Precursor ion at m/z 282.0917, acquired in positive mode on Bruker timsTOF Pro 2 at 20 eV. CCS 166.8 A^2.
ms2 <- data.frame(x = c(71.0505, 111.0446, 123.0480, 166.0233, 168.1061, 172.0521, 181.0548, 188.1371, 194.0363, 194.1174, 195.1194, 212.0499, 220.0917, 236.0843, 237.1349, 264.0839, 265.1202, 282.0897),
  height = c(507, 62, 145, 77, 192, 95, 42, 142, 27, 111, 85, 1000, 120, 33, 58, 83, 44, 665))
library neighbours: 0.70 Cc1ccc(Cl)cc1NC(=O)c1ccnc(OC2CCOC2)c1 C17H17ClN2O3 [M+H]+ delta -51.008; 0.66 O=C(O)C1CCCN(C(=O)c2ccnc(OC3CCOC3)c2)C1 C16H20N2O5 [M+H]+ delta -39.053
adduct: [M+H-NH3]+
candidate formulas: C17H15FN2O2 (-2.6 ppm), C12H18N4O3S (+3.4 ppm), C9H17ClF2N6O (-3.6 ppm), C10H20F2N4S2 (+4.1 ppm); 38 CHNOPSFCl formulas within 10 ppm
formula: C12H18N4O3S
precursor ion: C12H16N3O3S+
smiles: CSc1nn(C)c(NC(=O)CC2CCCO2)c1C(N)=O
